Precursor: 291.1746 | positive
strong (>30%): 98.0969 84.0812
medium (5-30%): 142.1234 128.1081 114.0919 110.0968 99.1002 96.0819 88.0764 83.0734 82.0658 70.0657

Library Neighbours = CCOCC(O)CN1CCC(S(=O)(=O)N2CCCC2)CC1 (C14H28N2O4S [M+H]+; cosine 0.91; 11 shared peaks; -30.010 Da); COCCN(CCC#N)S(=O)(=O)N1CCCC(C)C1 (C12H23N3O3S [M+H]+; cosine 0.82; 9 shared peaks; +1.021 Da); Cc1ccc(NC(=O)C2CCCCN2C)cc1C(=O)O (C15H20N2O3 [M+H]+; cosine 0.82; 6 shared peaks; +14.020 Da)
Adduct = [M+H]+
Formula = C13H26N2O3S
Precursor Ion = C13H27N2O3S+
Rdbe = 2
Groups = alcohol; tertiary amine; sulfonamide; piperidine
Smiles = O=S(=O)(NC1CCCC1)C1CCCN(CCCO)C1
Instrument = Bruker timsTOF Pro 2
Collision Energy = 60 eV
Ccs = 171.5
